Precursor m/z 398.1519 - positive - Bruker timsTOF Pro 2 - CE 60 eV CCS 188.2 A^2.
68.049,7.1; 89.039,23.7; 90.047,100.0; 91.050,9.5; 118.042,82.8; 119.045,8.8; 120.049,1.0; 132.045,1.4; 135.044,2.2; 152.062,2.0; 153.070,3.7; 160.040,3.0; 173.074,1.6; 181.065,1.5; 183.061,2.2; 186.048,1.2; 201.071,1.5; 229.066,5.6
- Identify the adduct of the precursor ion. [M+H]+
- Neutral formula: C21H20FN3O4
- Formula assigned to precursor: C21H21FN3O4+
- What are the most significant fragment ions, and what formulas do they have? 229.066 C14H10FO2+; 153.070 C12H9+; 89.039 C7H5+; 68.049 C4H6N+
- What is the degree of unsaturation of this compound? 13
- Deduced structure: Cc1nnc(C2CC(O)CN2C(=O)c2cccc(COc3cccc(F)c3)c2)o1
